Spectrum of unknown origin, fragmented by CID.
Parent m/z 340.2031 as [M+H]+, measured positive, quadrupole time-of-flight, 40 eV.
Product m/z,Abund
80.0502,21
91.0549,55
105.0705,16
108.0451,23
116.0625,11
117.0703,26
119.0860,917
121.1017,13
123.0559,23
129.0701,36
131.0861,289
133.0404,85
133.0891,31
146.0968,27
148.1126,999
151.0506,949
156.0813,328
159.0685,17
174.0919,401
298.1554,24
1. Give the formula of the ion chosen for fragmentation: C20H26N3O2+
2. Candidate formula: C20H25N3O2
3. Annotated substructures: urea, benzene ring, pyridine
4. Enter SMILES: Cc1ccc2c(c1)CCN(C(=O)NCc1ccnc(OC(C)C)c1)C2
5. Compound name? 6-methyl-N-{[2-(propan-2-yloxy)pyridin-4-yl]methyl}-1,2,3,4-tetrahydroisoquinoline-2-carboxamide
